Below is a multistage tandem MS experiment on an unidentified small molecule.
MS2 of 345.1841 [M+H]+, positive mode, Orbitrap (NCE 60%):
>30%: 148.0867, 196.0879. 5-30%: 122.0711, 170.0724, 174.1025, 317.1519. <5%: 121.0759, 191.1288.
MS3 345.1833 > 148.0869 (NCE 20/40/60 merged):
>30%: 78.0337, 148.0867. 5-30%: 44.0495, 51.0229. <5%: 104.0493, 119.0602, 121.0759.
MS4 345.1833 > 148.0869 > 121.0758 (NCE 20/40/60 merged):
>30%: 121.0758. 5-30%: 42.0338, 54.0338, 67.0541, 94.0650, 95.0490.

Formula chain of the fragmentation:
C17H22FN6O+ -(C9H12FN3O)-> C8H10N3+ -(CHN)-> C7H9N2+
Which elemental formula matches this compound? C17H21FN6O. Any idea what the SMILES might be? Cc1nc(N2CCN(c3cc(C4CCC4)ncn3)CC2)[nH]c(=O)c1F.
